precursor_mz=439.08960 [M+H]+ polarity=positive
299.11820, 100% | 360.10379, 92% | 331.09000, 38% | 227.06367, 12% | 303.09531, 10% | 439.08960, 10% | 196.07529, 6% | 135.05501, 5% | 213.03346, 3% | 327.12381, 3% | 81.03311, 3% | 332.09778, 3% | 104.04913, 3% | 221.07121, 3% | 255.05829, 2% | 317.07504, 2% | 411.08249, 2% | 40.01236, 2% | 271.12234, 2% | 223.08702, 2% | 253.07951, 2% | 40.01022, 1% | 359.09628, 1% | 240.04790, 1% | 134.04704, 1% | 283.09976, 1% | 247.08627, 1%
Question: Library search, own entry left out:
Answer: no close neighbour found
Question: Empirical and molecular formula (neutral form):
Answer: C21H18N4O3S2
Question: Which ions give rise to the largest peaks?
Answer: 360.10379 C20H16N4OS+, 331.09000 C20H15N2OS+, 227.06367 C13H11N2S+, 135.05501 C7H7N2O+
Question: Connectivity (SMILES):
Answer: CS(=O)(=O)N1N=C(c2ccco2)CC1c1cn(-c2ccccc2)nc1-c1cccs1
Question: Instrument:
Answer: Orbitrap ID-X
Question: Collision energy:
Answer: 30% (normalized)
